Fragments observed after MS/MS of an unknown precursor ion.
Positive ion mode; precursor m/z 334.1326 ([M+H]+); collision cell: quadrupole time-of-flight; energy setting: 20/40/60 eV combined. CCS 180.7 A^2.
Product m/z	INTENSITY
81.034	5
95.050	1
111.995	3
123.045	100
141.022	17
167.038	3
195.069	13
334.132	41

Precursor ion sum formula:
C17H21ClN3O2+
What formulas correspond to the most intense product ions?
195.069 C10H12ClN2+; 141.022 C6H6ClN2+; 123.045 C7H7O2+; 111.995 C5H3ClN+; 81.034 C5H5O+
What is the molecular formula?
C17H20ClN3O2
What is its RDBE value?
9
What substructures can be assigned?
amide; aniline nitrogen; pyridine; piperidine; furan; aryl chloride
Compound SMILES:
Cc1cc(C(=O)NC2CCN(c3ccc(Cl)cn3)CC2)c(C)o1
